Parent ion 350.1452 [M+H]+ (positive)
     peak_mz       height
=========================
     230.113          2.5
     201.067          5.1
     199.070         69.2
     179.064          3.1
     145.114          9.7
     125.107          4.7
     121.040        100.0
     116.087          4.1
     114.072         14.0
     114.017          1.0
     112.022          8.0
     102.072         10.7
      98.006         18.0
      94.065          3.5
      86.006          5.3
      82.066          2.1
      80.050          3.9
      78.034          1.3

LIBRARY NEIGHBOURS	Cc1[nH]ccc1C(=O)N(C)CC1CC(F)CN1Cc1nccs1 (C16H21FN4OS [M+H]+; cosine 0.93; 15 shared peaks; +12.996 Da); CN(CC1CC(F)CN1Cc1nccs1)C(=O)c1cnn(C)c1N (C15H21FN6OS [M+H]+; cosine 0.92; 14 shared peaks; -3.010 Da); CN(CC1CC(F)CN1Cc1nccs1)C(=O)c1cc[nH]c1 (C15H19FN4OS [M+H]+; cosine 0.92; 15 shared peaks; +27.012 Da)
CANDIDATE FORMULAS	C14H23NO9 (+1.8 ppm), C16H20FN5OS (+1.9 ppm), C18H18F3N3O (-6.5 ppm), C17H21FN3O2P (+6.8 ppm); 62 CHNOPSFCl formulas within 10 ppm
FORMULA	C16H20FN5OS
PRECURSOR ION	C16H21FN5OS+
SMILES	C(c1nccs1)N1CC(F)CC1CN(C)C(=O)Nc1cccnc1
INSTRUMENT	Bruker timsTOF Pro 2
COLLISION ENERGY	40 eV
CCS	176.0
